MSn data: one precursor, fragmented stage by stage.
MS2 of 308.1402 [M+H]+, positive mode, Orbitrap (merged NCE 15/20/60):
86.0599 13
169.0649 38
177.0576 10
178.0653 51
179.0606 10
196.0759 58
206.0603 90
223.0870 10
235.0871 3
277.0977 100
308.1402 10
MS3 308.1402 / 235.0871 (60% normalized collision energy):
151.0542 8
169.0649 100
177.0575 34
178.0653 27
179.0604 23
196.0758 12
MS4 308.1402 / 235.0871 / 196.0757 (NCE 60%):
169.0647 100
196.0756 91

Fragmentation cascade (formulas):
C18H18N3O2+, minus C3H7NO gives C15H11N2O+, minus C2HN gives C13H10NO+
{"formula": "C18H17N3O2", "smiles": "CNC(=O)CCNC(=O)c1ccccc1-c1ccccc1C#N"}
